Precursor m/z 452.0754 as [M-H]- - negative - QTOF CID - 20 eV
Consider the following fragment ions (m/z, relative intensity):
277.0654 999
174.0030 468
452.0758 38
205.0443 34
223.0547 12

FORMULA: C19H20FN3O5S2
SMILES: Cc1sc2nc(C(C)OC(=O)CCNS(=O)(=O)c3ccccc3F)[nH]c(=O)c2c1C
